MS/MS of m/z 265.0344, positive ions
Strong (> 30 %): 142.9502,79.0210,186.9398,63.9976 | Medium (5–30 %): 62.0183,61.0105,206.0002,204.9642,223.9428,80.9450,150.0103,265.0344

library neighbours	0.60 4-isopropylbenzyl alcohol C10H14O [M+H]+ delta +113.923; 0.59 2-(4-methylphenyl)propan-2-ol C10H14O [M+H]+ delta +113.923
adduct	[M+Na]+
neutral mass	242.0458
formula	C10H11ClN2O3
name	2-chloro-5-[(dimethylcarbamoyl)amino]benzoic acid
smiles	CN(C)C(=O)Nc1ccc(Cl)c(C(=O)O)c1
instrument	Orbitrap ID-X, MSn scans merged into one pseudo-MS2
collision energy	stepped or merged NCE 15/20/40/60
